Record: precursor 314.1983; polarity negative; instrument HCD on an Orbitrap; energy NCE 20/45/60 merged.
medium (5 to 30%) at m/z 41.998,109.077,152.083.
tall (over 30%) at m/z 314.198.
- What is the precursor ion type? [M-H]-
- Which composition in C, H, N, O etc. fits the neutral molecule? C17H25N5O
- The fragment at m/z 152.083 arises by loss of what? C10H14N2
- Any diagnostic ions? 41.998 = cyanate
- Structure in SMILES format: Cc1n[nH]c(C)c1CC(=O)NC1CCCc2cnn(C(C)C)c21
